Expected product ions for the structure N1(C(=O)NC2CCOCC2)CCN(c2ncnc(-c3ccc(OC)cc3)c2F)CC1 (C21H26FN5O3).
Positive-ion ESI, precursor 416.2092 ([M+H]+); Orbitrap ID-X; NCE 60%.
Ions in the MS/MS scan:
30-100% at m/z 289.146 [C15H18FN4O+], 246.104 [C13H13FN3O+].
5-30% at m/z 220.088 [C11H11FN3O+], 205.077 [C11H10FN2O+], 70.065 [C4H8N+], 231.080, 71.060 [C3H7N2+], 273.115 [C14H14FN4O+], 272.120 [C15H15FN3O+], 219.093, 190.061, 116.049.
